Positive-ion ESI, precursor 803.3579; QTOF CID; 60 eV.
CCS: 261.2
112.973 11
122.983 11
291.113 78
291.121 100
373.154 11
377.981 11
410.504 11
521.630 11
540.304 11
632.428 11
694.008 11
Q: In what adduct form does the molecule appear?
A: [2M+H]+
Q: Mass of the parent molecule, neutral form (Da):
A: 401.1739
Q: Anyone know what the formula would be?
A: C24H23N3O3
Q: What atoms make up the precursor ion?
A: C48H47N6O6+
Q: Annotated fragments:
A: 291.113 C18H15N2O2+
Q: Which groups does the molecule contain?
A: amide, methoxy, benzene ring, furan, pyrazole
Q: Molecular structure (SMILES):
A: COc1ccc(-c2nn(Cc3ccccc3)cc2C(=O)NCCc2ccco2)cc1
